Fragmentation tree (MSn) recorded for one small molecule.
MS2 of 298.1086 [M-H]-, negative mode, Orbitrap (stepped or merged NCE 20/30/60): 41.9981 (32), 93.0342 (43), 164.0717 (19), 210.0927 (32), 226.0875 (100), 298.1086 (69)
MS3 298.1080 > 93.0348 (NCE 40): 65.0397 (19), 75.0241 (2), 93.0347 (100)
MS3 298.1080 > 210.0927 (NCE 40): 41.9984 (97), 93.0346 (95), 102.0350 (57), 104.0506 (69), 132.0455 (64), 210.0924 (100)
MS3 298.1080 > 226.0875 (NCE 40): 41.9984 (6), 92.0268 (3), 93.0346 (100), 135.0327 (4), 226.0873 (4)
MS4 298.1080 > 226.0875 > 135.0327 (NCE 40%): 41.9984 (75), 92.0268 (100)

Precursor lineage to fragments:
C17H16NO4- -(C11H11NO3)-> C6H5O-
C17H16NO4- -(C3H4O3)-> C14H12NO-
C17H16NO4- -(C3H4O2)-> C14H12NO2- -(C7H7)-> C7H5NO2-
Q: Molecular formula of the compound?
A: C17H17NO4
Q: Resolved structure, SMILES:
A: CCOc1ccc(C(=O)NCc2cccc(C(=O)O)c2)cc1
